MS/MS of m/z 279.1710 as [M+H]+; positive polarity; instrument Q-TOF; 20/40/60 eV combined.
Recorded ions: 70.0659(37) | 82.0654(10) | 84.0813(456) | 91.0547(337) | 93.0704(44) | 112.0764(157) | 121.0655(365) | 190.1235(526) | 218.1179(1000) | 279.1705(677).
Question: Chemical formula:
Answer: C15H22N2O3
Question: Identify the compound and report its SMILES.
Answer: O=C(COc1ccccc1CNCCO)N1CCCC1
